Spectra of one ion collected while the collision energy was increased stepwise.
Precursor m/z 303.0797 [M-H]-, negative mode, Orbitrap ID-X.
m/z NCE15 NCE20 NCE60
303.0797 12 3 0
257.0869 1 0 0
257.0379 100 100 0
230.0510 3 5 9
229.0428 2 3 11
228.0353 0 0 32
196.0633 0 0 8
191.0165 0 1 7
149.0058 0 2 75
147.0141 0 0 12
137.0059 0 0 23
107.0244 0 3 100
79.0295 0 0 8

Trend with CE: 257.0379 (C13H9N2O2S-) dominant early, 107.0244 (C5H3N2O-) dominant late.
fragments	257.0379 C13H9N2O2S-; 229.0428 C12H9N2OS-; 228.0353 C12H8N2OS-; 149.0058 C8H5OS-; 137.0059 C7H5OS-; 107.0244 C5H3N2O-
formula	C15H16N2O3S
smiles	CCOC(=O)C(Sc1nc(=O)cc(C)[nH]1)c1ccccc1
name	ETHYL 2-[(4-HYDROXY-6-METHYLPYRIMIDIN-2-YL)SULFANYL]-2-PHENYLACETATE
